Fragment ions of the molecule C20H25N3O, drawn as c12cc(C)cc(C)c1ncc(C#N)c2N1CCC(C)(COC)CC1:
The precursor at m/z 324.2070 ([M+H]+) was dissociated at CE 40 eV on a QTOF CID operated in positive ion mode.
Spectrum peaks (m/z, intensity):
x=67.0544; RelativeIntensity=57; annotation=C5H7+
x=93.0702; RelativeIntensity=33; annotation=C7H9+
x=95.0858; RelativeIntensity=116; annotation=C7H11+
x=99.0810; RelativeIntensity=39; annotation=C6H11O+
x=183.0918; RelativeIntensity=75; annotation=C12H11N2+
x=195.0796; RelativeIntensity=253
x=198.1032; RelativeIntensity=243; annotation=C12H12N3+
x=210.1032; RelativeIntensity=928; annotation=C13H12N3+
x=212.1158; RelativeIntensity=34
x=224.1183; RelativeIntensity=66; annotation=C14H14N3+
x=236.1206; RelativeIntensity=30; annotation=C15H14N3+
x=250.1342; RelativeIntensity=25; annotation=C16H16N3+
x=264.1492; RelativeIntensity=25; annotation=C17H18N3+
x=278.1654; RelativeIntensity=51; annotation=C18H20N3+
x=324.2077; RelativeIntensity=1000; annotation=C20H26N3O+
Collision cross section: 182.5
